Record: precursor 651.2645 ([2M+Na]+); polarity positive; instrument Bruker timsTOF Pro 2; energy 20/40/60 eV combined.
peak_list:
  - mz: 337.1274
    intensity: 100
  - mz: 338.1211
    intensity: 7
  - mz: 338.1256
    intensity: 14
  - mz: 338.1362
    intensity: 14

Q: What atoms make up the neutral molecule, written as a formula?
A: C16H18N4O3
Q: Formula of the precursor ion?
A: C32H36N8NaO6+
Q: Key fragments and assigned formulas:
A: 337.1274 C16H18N4NaO3+
Q: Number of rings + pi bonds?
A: 10
Q: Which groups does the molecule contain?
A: amide; lactam; benzene ring; pyrazole
Q: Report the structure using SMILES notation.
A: Cn1ccc(CCNC(=O)c2ccc3c(c2)C(=O)NCCO3)n1
